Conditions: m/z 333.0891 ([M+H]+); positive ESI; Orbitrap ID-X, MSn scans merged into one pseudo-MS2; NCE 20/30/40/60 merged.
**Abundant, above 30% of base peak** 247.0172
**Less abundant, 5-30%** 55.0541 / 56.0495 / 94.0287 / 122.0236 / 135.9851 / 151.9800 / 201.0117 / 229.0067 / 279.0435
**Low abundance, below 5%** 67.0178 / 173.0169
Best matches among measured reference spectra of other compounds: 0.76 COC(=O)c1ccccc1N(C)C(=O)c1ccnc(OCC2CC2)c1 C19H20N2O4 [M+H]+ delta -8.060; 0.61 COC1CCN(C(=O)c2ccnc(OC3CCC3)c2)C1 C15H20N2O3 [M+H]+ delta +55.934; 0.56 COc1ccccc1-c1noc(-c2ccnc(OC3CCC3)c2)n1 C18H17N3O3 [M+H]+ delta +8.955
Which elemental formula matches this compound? C16H16N2O4S
Top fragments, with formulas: 279.0435 C12H11N2O4S+; 247.0172 C11H7N2O3S+; 151.9800 C6H2NO2S+; 135.9851 C6H2NOS+; 122.0236 C6H4NO2+
Degrees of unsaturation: 10
Substructure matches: ester; amide; methoxy; pyridine; thiophene
Predicted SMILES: COC(=O)c1ccsc1NC(=O)c1ccnc(OCC2CC2)c1
